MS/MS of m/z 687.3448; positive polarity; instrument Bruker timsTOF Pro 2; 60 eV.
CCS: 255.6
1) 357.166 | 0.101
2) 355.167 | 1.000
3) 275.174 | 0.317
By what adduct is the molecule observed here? [2M+Na]+
Neutral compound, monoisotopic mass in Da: 332.1770
Provide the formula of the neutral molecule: C15H28N2O4S
What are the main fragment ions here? 275.174 C14H24N2NaO2+
Does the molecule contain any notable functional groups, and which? amide; sulfone
Give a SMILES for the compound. CC(C)NC(=O)CCCC(=O)NC1CCCC(S(C)(=O)=O)C1
Annotated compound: N'-(3-methanesulfonylcyclohexyl)-N-(propan-2-yl)pentanediamide
